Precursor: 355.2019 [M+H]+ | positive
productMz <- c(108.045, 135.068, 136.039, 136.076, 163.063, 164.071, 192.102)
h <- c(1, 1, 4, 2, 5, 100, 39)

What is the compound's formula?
C21H26N2O3
Give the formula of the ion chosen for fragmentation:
C21H27N2O3+
Which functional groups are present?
amide; phenol; aniline nitrogen; benzene ring; morpholine
Structure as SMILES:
CCN(CC)c1ccc(C(=O)N2CCOC(c3ccccc3)C2)c(O)c1
Which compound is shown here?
5-(diethylamino)-2-(2-phenylmorpholine-4-carbonyl)phenol
MS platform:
Bruker timsTOF Pro 2
Energy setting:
40 eV
Collision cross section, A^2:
194.5
